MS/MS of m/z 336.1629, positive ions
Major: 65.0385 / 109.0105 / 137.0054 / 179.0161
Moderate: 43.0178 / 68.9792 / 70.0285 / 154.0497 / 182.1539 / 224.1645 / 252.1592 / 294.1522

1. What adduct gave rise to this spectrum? [M+H]+
2. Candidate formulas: C18H25NO3S (+0.3 ppm), C16H19F2N5O (-0.4 ppm), C11H25N7OS2 (-1.7 ppm), C11H19F6N5 (+3.5 ppm); 18 CHNOPSFCl formulas within 5 ppm
3. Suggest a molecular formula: C18H25NO3S
4. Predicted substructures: lactam; ketone; thiophene
5. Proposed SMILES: CCCCC(CC)CN1C(=O)C(O)=C(C(C)=O)C1c1cccs1
6. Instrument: Orbitrap ID-X, MSn scans merged into one pseudo-MS2
7. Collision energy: stepped or merged NCE 15/20/30/40/60
